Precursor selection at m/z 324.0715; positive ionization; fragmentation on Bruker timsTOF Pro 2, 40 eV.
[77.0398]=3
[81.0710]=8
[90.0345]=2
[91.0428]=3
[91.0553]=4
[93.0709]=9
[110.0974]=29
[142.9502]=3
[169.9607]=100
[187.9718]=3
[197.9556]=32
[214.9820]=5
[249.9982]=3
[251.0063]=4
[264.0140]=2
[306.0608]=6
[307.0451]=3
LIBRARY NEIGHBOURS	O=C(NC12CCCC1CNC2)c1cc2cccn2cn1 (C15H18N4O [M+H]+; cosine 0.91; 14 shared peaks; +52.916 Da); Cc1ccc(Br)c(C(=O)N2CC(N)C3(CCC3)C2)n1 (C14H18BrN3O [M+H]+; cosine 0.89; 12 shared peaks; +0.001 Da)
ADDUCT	[M+H]+
FORMULA	C14H18BrN3O
PRECURSOR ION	C14H19BrN3O+
FRAGMENTS	197.9556 C7H5BrNO+; 169.9607 C6H5BrN+; 110.0974 C7H12N+
SMILES	O=C(c1nc(C)ccc1Br)N1CC2CCCC2(N)C1
